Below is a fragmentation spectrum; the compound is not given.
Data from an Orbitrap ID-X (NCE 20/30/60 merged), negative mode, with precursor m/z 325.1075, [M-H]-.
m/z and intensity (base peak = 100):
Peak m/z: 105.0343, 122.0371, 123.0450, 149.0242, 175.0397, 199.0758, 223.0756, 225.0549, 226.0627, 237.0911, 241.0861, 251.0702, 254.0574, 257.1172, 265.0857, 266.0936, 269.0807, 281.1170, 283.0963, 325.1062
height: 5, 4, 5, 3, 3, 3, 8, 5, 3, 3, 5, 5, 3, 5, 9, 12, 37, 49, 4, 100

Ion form [M-H]-; neutral M computed as 325.1075 + 1.0073 = 326.1148.
Formula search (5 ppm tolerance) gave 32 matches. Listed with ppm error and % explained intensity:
C14H19ClN4O3 +0.6 ppm, 97%
C9H16F2N6O5 -0.8 ppm, 96%
C13H19N4O4P +1.2 ppm, 97%
C19H18O5 -2.0 ppm, 100%
C10H20FN4O5P -2.3 ppm, 98%
Coverage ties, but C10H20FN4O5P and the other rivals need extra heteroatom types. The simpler C19H18O5 is right (-2.0 ppm; RDBE 11).
Assign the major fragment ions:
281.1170 C18H17O3-, loss of carbon dioxide (CO2)
269.0807 C16H13O4-, loss of C3H4O
266.0936 C17H14O3-, loss of C2H3O2
265.0857 C17H13O3-, loss of C2H4O2
257.1172 C16H17O3-, loss of C3O2
251.0702 C16H11O3-, loss of C3H6O2 (methyl acetate or propionic acid)
225.0549 C14H9O3-, loss of C5H8O2
123.0450 C7H7O2-, loss of C12H10O3
105.0343 C7H5O-, loss of C12H12O4
The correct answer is Unguinol, C19H18O5, SMILES CC=C(C)c1cc(O)c(C)c2c1Oc1cc(O)cc(C)c1C(=O)O2.
Class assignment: Depsides and depsidones
Most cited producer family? Trichocomaceae
